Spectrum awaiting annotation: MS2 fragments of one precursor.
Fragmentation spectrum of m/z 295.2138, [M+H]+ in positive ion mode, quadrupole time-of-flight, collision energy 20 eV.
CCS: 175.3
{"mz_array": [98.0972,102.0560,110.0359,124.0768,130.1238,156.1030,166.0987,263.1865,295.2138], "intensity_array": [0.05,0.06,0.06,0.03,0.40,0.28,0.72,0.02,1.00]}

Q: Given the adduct [M+H]+, what is the neutral mass? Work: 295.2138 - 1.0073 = 294.2065 Da.
Candidate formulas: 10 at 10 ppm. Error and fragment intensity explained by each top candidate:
C12H27FN4O3 -0.7 ppm, 83%
C8H26N10S +0.9 ppm, 67%
C13H31N2O3P -2.4 ppm, 81%
C14H31ClN2O2 -3.0 ppm, 74%
C15H26N4O2 +3.2 ppm, 100%
Scoring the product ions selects C15H26N4O2 (mass error +3.2 ppm, RDBE 5).
Fragments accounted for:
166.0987 C8H12N3O+, loss of C7H15NO
156.1030 C8H14NO2+, loss of C7H13N3
130.1238 C7H16NO+, loss of C8H11N3O
124.0768 C7H10NO+, loss of C8H17N3O
110.0359 C4H4N3O+, loss of C11H23NO
98.0972 C6H12N+, loss of C9H15N3O2
Give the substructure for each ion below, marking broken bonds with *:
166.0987 *C(=O)Nc1cnn(CC(C)C)c1
156.1030 *C(=O)N1CCCC(COC)C1
130.1238 *N1CCCC(COC)C1
124.0768 *CC1CCCN(C(*)=O)C1
Taken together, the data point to COCC1CCCN(C(=O)Nc2cnn(CC(C)C)c2)C1 (C15H26N4O2).
